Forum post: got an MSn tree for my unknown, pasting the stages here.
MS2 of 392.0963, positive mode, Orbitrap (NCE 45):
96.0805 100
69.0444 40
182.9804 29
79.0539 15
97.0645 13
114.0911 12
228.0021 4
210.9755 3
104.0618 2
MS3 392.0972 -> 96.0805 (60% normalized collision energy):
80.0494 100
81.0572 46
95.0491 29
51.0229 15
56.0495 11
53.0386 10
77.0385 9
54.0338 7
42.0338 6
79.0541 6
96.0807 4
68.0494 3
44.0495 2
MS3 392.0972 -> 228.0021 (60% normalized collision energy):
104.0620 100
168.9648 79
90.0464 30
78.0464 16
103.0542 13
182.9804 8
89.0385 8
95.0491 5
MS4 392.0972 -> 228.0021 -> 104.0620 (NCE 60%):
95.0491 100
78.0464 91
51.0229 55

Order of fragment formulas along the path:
C18H23BrN3O2+ -(C12H13BrN2O2)-> C6H10N+
C18H23BrN3O2+ -(C9H12N2O)-> C9H11BrNO+ -(CH3BrNO)-> C8H8+
{"adduct": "[M+H]+", "formula": "C18H22BrN3O2", "smiles": "O=C(CCc1cccc(Br)c1)NC1CC(Cn2ccnc2)CC1O"}
